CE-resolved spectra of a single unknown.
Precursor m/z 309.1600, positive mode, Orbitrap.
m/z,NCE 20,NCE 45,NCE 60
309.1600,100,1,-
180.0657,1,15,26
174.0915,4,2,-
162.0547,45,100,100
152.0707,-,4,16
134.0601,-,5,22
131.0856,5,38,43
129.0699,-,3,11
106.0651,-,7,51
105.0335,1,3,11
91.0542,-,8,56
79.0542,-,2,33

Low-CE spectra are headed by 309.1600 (C19H21N2O2+); high-CE spectra are headed by 162.0547 (C9H8NO2+).
Which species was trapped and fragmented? [M+H]+. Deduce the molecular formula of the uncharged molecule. C19H20N2O2. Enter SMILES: O=C(c1cccc2c1OCCN2)N1CCC(c2ccccc2)C1. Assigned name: 8-(3-phenylpyrrolidine-1-carbonyl)-3,4-dihydro-2H-1,4-benzoxazine.
